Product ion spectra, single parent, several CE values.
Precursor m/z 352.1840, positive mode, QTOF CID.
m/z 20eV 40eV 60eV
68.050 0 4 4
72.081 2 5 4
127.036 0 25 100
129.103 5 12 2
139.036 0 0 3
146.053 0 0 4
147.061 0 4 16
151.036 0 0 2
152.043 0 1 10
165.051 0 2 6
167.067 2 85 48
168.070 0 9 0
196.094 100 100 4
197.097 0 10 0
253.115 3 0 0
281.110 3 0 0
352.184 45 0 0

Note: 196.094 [C11H12F2N+] is the top peak at low CE, replaced by 127.036 [C7H5F2+] once the energy is high.
1. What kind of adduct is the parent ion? [M+H]+
2. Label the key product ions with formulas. 196.094 C11H12F2N+; 167.067 C10H9F2+; 152.043 C9H6F2+; 147.061 C10H8F+; 129.103 C6H13N2O+; 127.036 C7H5F2+
3. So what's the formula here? C18H23F2N3O2
4. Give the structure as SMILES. O=C(CN1CCCC1c1ccc(F)c(F)c1)NCC(=O)N1CCCC1
